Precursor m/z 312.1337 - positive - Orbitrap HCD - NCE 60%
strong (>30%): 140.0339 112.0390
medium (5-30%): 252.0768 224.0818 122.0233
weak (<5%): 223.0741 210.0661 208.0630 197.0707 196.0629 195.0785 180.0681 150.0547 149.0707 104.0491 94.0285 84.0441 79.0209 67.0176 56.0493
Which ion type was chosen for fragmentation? [M+H]+
Monoisotopic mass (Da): 311.1270
Looking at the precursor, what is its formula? C17H18N3O3+
What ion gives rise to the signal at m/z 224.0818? C13H10N3O+
Molecular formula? C17H17N3O3
Unsaturation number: 11
Functional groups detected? amide; lactam; benzene ring; pyridine
Tentative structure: CC(C)Oc1ncccc1C(=O)Nc1ccc2c(c1)CC(=O)N2
